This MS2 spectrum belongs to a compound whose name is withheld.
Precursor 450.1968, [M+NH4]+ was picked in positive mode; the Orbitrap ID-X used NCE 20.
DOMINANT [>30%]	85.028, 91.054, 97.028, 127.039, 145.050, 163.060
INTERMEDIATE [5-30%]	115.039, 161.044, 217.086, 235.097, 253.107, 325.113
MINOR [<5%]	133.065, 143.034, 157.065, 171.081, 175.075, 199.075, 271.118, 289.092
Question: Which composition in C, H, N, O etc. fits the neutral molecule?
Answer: C19H28O11
Question: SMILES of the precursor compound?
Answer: OCC1OC(OCC2OC(OCc3ccccc3)C(O)C(O)C2O)C(O)C(O)C1O
Question: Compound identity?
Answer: Benzyl gentiobioside
